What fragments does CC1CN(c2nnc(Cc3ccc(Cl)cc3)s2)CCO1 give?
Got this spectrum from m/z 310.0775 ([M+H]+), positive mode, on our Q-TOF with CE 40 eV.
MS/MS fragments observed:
[125.0158,100]; [208.9940,13]; [252.0358,30]; [266.0523,12]; [310.0774,17]
Ion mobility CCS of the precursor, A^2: 173.6
